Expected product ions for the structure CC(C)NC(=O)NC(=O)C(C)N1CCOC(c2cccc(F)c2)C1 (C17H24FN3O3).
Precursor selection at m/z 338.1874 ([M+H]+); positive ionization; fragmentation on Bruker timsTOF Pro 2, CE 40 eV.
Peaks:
m/z | intensità | assegnazione
:--- | :--- | :---
251.119 | 8 | C13H16FN2O2+
208.114 | 100 | C12H15FNO+
181.091 | 38 | C10H12FNO+
164.088 | 28 | C10H11FN+
164.051 | 19 | C9H7FNO+
150.072 | 56 | C9H9FN+
146.041 | 16 | C9H5FN+
88.076 | 10 | C4H10NO+
CCS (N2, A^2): 185.0
